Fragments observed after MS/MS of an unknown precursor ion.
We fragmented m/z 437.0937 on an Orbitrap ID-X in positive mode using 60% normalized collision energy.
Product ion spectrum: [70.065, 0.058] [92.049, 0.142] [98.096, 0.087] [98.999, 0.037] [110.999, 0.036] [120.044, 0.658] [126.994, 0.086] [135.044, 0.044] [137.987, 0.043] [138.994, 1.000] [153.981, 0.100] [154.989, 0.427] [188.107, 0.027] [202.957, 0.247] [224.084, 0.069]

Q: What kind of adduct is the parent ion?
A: [M+H]+
Q: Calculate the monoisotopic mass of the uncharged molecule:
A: 436.0860
Q: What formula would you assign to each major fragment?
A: 202.957 C7H4ClO3S+, 138.994 C7H4ClO+, 137.987 C7H3ClO+, 120.044 C7H6NO+, 110.999 C6H4Cl+, 98.096 C6H12N+, 92.049 C6H6N+, 70.065 C4H8N+
Q: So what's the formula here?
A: C20H21ClN2O5S
Q: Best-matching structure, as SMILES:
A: O=C(Nc1ccccc1C(=O)O)c1cc(S(=O)(=O)N2CCCCCC2)ccc1Cl
